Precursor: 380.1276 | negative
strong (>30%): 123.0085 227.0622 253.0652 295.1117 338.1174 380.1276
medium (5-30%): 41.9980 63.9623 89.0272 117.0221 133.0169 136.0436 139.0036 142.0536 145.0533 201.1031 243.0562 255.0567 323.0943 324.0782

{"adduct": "[M-H]-", "candidate_formulas": "C12H23F4N3O4S (+0.9 ppm), C15H20ClF4N5 (+1.4 ppm), C17H23N3O5S (-2.5 ppm), C9H25ClFN7O4S (-3.3 ppm), C17H20FN3O6 (+3.3 ppm); 58 CHNOPSFCl formulas within 5 ppm", "formula": "C17H23N3O5S", "precursor_ion": "C17H22N3O5S-", "neutral_losses": "C2H2O (ketene) to 338.1174", "name": "N-{4-[3-(TERT-BUTYLSULFAMOYL)-4-METHOXYPHENYL]-3-METHYL-1,2-OXAZOL-5-YL}ACETAMIDE", "smiles": "COc1ccc(-c2c(C)noc2NC(C)=O)cc1S(=O)(=O)NC(C)(C)C", "instrument": "Orbitrap ID-X, MSn scans merged into one pseudo-MS2", "collision_energy": "NCE 20/30/40/60 merged"}
